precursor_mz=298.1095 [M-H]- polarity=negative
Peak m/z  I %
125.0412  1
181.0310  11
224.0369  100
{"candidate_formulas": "C12H20F3NO2S (+0.3 ppm), C14H18FNO5 (-0.4 ppm), C15H19F2NOS (+4.1 ppm); 15 CHNOPSFCl formulas within 5 ppm", "formula": "C14H18FNO5", "smiles": "CC(C)(C)OC(=O)NC(Cc1ccc(O)c(F)c1)C(=O)O", "name": "N-Boc-3-Fluoro-L-tyrosine", "instrument": "Orbitrap ID-X", "collision_energy": "NCE 15%"}
